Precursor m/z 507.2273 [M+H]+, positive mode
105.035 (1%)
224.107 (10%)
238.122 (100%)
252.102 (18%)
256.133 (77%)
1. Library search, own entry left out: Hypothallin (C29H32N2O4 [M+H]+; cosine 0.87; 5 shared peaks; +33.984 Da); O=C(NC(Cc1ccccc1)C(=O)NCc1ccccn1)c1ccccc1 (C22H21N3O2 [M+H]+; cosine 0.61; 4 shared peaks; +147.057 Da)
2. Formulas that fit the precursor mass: C24H31F5N2O4 (-0.7 ppm), C14H32F2N10O6S (+1.0 ppm), C32H30N2O4 (-1.1 ppm), C17H39N4O9PS (+4.9 ppm); 155 CHNOPSFCl formulas within 5 ppm
3. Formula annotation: C32H30N2O4
4. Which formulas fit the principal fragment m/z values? 256.133 C16H18NO2+, 252.102 C16H14NO2+, 238.122 C16H16NO+, 224.107 C15H14NO+
5. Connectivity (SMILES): O=C(NC(COC(=O)C(Cc1ccccc1)NC(=O)c1ccccc1)Cc1ccccc1)c1ccccc1
6. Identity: Asperphenamate
7. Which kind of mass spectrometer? Orbitrap ID-X
8. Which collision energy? NCE 15%
